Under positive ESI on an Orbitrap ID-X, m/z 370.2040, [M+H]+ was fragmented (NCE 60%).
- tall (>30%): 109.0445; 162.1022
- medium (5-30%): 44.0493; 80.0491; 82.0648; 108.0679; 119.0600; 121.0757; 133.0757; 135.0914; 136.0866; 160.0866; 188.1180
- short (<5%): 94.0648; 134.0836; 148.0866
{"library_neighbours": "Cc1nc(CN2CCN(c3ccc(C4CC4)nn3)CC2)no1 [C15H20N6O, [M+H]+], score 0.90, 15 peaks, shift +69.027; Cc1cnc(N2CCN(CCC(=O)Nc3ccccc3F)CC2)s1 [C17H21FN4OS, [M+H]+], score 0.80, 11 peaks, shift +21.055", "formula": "C20H24FN5O", "precursor_ion": "C20H25FN5O+", "diagnostic_ions": "109.0445 = fluorobenzyl", "smiles": "O=C(CN1CCN(c2ccc(C3CC3)nn2)CC1)NCc1ccc(F)cc1", "name": "2-[4-(6-cyclopropylpyridazin-3-yl)piperazin-1-yl]-N-[(4-fluorophenyl)methyl]acetamide"}
